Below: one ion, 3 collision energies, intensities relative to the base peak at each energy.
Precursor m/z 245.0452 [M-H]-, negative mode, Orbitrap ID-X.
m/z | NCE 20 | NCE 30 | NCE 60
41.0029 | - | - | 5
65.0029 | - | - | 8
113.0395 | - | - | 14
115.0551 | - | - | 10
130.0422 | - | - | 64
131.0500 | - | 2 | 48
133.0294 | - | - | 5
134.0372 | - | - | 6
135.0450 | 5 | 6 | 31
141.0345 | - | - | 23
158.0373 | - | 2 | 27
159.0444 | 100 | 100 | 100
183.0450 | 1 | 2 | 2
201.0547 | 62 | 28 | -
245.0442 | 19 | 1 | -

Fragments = 201.0547 C12H9O3-, 135.0450 C8H7O2-
Formula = C13H10O5
Class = Benzenoids > Phenols > Benzenediols
Name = hispidin
Smiles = O=c1cc(O)cc(C=Cc2ccc(O)c(O)c2)o1
Main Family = Hymenochaetaceae
